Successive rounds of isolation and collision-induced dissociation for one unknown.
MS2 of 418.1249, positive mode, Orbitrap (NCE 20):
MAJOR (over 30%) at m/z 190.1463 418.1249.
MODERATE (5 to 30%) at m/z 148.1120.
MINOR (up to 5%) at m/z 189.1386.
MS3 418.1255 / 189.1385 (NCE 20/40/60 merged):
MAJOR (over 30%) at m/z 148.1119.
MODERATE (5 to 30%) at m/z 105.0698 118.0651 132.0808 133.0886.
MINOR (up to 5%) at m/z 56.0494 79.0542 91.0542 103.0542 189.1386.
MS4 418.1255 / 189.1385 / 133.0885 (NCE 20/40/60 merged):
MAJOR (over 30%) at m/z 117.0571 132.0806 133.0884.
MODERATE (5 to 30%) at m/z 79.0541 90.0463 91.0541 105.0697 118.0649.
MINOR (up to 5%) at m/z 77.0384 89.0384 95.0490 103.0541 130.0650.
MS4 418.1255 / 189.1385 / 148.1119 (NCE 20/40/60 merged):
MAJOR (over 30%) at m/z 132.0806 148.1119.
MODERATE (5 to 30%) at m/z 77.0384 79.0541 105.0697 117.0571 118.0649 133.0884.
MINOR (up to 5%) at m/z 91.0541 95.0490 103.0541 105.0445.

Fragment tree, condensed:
C20H24N3O3S2+, minus C8H7NO3S2 gives C12H17N2+, minus C3H6N gives C9H11N+
C20H24N3O3S2+, minus C8H7NO3S2 gives C12H17N2+, minus C2H3N gives C10H14N+
Fragmented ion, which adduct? [M+H]+. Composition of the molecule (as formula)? C20H23N3O3S2. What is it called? 1-(2,4-DIMETHYLPHENYL)-4-{[4-(3-METHYL-1,2-OXAZOL-5-YL)THIOPHEN-2-YL]SULFONYL}PIPERAZINE. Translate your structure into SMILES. O=S(=O)(c1cc(-c2cc(C)no2)cs1)N1CCN(c2ccc(C)cc2C)CC1.
